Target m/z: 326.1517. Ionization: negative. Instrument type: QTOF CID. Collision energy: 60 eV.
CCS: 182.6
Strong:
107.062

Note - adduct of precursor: [M-H]-. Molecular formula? C18H21N3O3. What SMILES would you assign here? COc1cc(C(=O)NCCC(=O)Nc2ccc(C)cn2)ccc1C. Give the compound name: 3-[(3-methoxy-4-methylphenyl)formamido]-N-(5-methylpyridin-2-yl)propanamide.
